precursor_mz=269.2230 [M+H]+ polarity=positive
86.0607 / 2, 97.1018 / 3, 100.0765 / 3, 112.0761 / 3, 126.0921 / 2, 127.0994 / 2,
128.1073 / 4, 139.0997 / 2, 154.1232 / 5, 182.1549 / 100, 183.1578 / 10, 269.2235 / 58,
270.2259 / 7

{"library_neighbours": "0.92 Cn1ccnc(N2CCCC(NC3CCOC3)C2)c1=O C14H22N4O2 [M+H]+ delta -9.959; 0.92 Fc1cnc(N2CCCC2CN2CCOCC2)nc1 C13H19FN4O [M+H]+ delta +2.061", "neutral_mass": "268.2151", "formula": "C15H28N2O2", "fragments": "182.1549 C11H20NO+, 154.1232 C9H16NO+, 128.1073 C7H14NO+", "diagnostic_ions": "100.0765 = methylene-morpholinium", "name": "2-cyclobutyl-2-methyl-N-[1-(morpholin-4-yl)propan-2-yl]propanamide", "smiles": "C(=O)(NC(C)CN1CCOCC1)C(C)(C)C1CCC1", "instrument": "Bruker timsTOF Pro 2", "collision_energy": "stepped 20/40/60 eV", "ccs": "165.5"}
